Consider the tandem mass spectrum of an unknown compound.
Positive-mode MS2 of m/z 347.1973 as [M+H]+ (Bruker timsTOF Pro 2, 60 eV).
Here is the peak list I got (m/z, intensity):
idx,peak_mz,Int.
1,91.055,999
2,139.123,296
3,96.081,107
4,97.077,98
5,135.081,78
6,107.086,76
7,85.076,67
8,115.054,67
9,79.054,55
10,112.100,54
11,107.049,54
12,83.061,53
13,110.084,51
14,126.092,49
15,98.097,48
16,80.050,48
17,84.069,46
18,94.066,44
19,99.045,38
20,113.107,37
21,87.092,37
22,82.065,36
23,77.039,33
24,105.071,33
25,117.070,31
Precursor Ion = C19H27N2O4+
Fragments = 139.123 C8H15N2+; 96.081 C6H10N+; 91.055 C7H7+
Formula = C19H26N2O4
Rdbe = 8
Groups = carboxylic acid; amide; tertiary amine; benzene ring; piperazine
Smiles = Cc1ccccc1OC(C)C(=O)N1CCN(C(C(=O)O)C2CC2)CC1
